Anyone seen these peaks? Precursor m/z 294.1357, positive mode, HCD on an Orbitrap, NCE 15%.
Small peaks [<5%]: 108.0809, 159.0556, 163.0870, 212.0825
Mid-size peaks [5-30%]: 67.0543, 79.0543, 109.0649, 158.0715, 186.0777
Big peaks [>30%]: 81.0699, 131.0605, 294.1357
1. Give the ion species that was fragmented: [M+H]+
2. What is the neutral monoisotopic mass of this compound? 293.1277
3. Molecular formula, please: C16H15N5O
4. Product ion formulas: 186.0777 C9H8N5+, 131.0605 C8H7N2+, 81.0699 C6H9+, 79.0543 C6H7+, 67.0543 C5H7+
5. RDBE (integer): 12
6. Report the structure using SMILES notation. c1ccc(-c2n[nH]nc2-c2noc(C3CC4(CC4)C3)n2)cc1
